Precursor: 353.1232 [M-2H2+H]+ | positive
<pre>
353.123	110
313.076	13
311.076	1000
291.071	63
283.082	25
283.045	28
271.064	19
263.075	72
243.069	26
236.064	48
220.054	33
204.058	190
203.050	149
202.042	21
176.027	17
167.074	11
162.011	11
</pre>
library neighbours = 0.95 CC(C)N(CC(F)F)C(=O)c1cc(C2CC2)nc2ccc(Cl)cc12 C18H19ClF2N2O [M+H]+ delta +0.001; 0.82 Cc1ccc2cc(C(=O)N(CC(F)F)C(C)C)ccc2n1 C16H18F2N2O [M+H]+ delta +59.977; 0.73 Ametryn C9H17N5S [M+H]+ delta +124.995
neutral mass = 356.1460
formula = C16H19F3N4O2
fragments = 311.076 C13H10F3N4O2+, 291.071 C13H9F2N4O2+
rdbe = 8
smiles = O=C(c1ncccc1C(F)(F)F)N1CCC(N2CCCNC2=O)CC1
instrument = Bruker timsTOF Pro 2
collision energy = 40 eV
ccs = 179.4
